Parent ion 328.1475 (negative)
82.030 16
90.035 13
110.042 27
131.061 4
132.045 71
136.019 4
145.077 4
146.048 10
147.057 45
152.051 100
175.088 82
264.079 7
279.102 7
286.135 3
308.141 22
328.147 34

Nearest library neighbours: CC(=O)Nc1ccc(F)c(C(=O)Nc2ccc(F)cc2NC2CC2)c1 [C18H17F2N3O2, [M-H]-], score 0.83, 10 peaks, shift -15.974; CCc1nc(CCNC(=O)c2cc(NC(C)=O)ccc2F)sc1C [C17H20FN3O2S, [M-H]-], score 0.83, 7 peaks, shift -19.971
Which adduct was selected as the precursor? [M-H]-
Best-fit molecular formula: C18H20FN3O2
Peak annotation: 175.088 C10H11N2O-; 152.051 C8H7FNO-; 147.057 C8H7N2O-; 132.045 C8H6NO-; 110.042 C6H5FN-
What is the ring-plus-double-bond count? 10
Detected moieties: amide, aniline nitrogen, benzene ring, aryl fluoride
Best-matching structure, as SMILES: CCNc1cc(C)ccc1NC(=O)c1cc(NC(C)=O)ccc1F
Which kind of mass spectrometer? Bruker timsTOF Pro 2
Collision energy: 20/40/60 eV combined
Collision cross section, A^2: 188.0
